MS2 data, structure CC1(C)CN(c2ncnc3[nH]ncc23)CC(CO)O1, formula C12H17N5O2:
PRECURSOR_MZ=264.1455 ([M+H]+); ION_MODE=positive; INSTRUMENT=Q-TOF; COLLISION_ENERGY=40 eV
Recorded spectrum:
264.146:100[C12H18N5O2+] 148.063:46[C6H6N5+] 162.078:23[C7H8N5+] 190.110:16[C9H12N5+] 174.078:15[C8H8N5+] 135.068:13 149.074:10 121.053:7[C5H5N4+] 136.063:7[C5H6N5+] 109.052:4 147.069:4[C7H7N4+]
